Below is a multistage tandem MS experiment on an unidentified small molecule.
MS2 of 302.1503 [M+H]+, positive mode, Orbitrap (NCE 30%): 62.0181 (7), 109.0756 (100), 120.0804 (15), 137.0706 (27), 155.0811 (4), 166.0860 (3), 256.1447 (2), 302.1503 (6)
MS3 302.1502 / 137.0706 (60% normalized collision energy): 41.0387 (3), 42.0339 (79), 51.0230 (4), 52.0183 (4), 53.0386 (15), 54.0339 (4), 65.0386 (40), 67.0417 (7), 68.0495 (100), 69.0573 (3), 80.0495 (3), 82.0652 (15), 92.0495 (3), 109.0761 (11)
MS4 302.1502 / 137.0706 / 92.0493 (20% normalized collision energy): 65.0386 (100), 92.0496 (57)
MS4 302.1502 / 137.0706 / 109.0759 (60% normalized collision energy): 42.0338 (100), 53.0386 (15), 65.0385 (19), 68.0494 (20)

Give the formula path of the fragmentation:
C16H20N3O3+, minus C9H11NO2 gives C7H9N2O+, minus CH3NO gives C6H6N+
C16H20N3O3+, minus C9H11NO2 gives C7H9N2O+, minus CO gives C6H9N2+
Formula: C16H19N3O3
Smiles: Cc1n[nH]c(C)c1CC(=O)NC(Cc1ccccc1)C(=O)O
